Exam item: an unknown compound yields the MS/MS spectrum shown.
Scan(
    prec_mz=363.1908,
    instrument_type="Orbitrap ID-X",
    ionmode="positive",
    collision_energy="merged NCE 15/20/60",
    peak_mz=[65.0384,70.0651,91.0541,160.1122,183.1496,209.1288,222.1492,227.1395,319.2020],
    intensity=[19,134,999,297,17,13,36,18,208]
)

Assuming [M+H]+, subtracting the adduct gives 363.1908 - 1.0073 = 362.1835 Da for the neutral.
27 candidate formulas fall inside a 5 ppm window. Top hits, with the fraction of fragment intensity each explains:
C13H27N6O4P +1.1 ppm, 100%
C17H28F2N2O2S -1.2 ppm, 100%
C19H26N2O5 -1.8 ppm, 100%
C12H23FN8O4 +2.5 ppm, 100%
C12H26N8O3S -3.7 ppm, 100%
Candidate C19H26N2O5 preferred (-1.8 ppm, RDBE 8); candidates such as C13H27N6O4P achieve the same coverage only with more heteroatom kinds.
Product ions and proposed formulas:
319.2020 C18H27N2O3+, loss of carbon dioxide (CO2)
160.1122 C11H14N+, loss of C8H13NO5
91.0541 C7H7+, loss of C12H20N2O5; benzyl/tropylium
70.0651 C4H8N+, loss of C15H19NO5; pyrrolinium (proline/pyrrolidine immonium)
The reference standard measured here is Prolylleucine, C19H26N2O5, CC(C)CC(NC(=O)C1CCCN1C(=O)OCc1ccccc1)C(=O)O.
